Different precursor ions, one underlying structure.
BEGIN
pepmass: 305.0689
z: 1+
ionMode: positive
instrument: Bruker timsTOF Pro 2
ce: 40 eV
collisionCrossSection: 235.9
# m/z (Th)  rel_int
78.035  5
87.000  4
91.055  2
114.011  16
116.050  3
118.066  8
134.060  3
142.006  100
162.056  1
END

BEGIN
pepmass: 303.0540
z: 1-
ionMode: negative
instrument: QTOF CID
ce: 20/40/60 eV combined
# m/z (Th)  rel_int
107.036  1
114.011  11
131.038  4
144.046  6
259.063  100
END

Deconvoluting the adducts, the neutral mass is 304.0616 from 305.0689 as [M+H]+, 304.0613 from 303.0540 as [M-H]-.
Q: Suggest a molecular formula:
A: C15H13ClN2O3
Q: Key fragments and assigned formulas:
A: from the [M-H]- precursor, 259.063 C14H12ClN2O-; 144.046 C9H6NO-; 131.038 C5H8ClN2-; 114.011 C5H5ClN-
Q: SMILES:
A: c1c(Cl)cn(C)c1C(=O)N1CC(C(=O)O)c2ccccc21
